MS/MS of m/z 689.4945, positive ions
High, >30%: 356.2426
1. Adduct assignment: [2M+Na]+
2. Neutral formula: C18H31N5O
3. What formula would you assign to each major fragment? 356.2426 C18H31N5NaO+
4. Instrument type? Bruker timsTOF Pro 2
5. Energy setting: 60 eV
6. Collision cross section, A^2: 261.1
